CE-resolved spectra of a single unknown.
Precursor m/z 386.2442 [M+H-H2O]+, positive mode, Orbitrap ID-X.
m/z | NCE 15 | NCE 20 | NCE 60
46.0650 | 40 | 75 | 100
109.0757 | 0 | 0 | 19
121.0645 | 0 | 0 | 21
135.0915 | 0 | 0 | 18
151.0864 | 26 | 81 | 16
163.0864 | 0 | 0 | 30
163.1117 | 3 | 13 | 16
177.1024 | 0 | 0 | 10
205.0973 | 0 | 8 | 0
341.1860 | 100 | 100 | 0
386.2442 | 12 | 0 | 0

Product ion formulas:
163.1117 C11H15O+; 163.0864 C9H11N2O+; 151.0864 C8H11N2O+; 135.0915 C8H11N2+; 121.0645 C8H9O+; 109.0757 C6H9N2+
Give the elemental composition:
C22H33N3O4
Structural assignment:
Cc1[nH]c(C(=O)N2CCC(CC(=O)N3CCCC3)CC2)c(C)c1C(=O)OC(C)C
Name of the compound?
PROPAN-2-YL 2,4-DIMETHYL-5-{4-[2-OXO-2-(PYRROLIDIN-1-YL)ETHYL]PIPERIDINE-1-CARBONYL}-1H-PYRROLE-3-CARBOXYLATE
